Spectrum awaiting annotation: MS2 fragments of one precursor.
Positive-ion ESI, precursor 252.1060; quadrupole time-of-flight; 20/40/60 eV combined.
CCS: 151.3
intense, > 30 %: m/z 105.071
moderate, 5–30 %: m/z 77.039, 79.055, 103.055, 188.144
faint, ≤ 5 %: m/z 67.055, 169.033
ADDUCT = [M+H-H2O]+
NEUTRAL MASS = 269.1086
PRECURSOR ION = C13H18NO2S+
FRAGMENTS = 105.071 C8H9+; 103.055 C8H7+; 79.055 C6H7+; 77.039 C6H5+
DIAGNOSTIC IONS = 77.039 = phenyl
FORMULA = C13H19NO3S
RDBE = 5
GROUPS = alcohol; sulfonamide; benzene ring
SMILES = O=S(=O)(CCc1ccccc1)NC1CCCC1O
